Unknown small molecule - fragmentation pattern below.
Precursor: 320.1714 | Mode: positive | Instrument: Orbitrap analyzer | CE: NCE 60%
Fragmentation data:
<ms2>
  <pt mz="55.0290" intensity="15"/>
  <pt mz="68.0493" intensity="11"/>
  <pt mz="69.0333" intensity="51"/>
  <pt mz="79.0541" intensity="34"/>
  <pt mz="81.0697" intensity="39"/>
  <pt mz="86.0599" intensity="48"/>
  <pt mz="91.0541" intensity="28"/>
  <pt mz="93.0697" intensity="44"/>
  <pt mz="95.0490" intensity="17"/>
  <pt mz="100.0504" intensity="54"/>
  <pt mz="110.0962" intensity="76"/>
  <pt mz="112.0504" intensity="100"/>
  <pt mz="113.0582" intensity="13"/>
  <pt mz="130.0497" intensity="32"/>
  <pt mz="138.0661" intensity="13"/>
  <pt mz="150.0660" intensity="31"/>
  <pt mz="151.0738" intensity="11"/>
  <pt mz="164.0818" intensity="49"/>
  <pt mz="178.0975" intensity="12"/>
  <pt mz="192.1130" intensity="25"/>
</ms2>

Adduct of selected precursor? [M+H]+. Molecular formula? C15H21N5O3. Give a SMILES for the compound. Cn1c(C2C(C3CC3)CCN2C(=O)N2CCCC2=O)n[nH]c1=O. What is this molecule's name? 3-[3-cyclopropyl-1-(2-oxopyrrolidine-1-carbonyl)pyrrolidin-2-yl]-4-methyl-4,5-dihydro-1H-1,2,4-triazol-5-one.
